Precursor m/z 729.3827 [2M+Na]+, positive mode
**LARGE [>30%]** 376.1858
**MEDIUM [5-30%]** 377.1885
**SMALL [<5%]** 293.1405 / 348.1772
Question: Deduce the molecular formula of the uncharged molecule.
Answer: C18H23N7O
Question: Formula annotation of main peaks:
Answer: 376.1858 C18H23N7NaO+
Question: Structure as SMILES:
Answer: O=C(c1cn(C2CC2)nn1)N1CC(c2nc(C3CC3)n[nH]2)C(C2CC2)C1
Question: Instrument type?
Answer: Bruker timsTOF Pro 2
Question: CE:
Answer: 60 eV
Question: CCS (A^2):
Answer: 283.6
